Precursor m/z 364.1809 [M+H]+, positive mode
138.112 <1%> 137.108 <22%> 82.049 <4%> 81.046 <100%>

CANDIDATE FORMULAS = C17H25N5O2S (+2.0 ppm), C15H27FN3O4P (+3.6 ppm), C14H21N9O3 (-8.6 ppm); 55 CHNOPSFCl formulas within 10 ppm
FORMULA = C17H25N5O2S
FRAGMENTS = 137.108 C8H13N2+, 81.046 C4H5N2+
RDBE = 8
SMILES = C1CN(Cc2cnn(C(C)(C)C)c2)CCN1S(=O)(=O)c1cccnc1
INSTRUMENT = Bruker timsTOF Pro 2
COLLISION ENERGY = 40 eV
CCS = 191.2
